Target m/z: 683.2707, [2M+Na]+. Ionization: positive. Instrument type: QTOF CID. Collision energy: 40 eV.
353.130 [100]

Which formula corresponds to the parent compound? C18H22N2O2S.
